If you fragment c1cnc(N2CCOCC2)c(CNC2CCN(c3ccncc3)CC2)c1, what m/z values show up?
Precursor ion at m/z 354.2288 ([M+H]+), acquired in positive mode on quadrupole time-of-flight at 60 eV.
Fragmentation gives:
ions <- data.frame(mz_values = c(79.0427, 80.0492, 85.0529, 92.0503, 106.0657, 107.0613, 119.0609, 121.0769, 131.0609, 133.0767, 147.0933, 148.0879, 149.0716, 149.1081, 176.1189, 177.1027),
  intensity_values = c(0.07, 0.08, 0.06, 0.57, 0.07, 0.57, 0.08, 1.00, 0.10, 0.41, 0.16, 0.15, 0.35, 0.20, 0.23, 0.12),
  label = c("C5H5N+", "C5H6N+", NA, "C6H6N+", "C7H8N+", "C6H7N2+", "C7H7N2+", "C7H9N2+", "C8H7N2+", "C8H9N2+", "C9H11N2+", "C8H10N3+", "C8H9N2O+", "C9H13N2+", "C10H14N3+", "C10H13N2O+"))
Collision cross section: 278.0
